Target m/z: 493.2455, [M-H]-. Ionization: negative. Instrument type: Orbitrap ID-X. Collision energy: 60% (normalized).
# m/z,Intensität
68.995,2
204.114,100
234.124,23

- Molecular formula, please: C27H34N4O5
- What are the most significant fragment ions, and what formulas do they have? 234.124 C12H16N3O2-; 204.114 C11H14N3O-
- Common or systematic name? NVP-TNKS656
- Predicted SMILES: n1c(CN(CC2CC2)C(=O)CN2CCC(C(=O)c3ccc(OC)cc3)CC2)[nH]c(=O)c2c1CCOC2
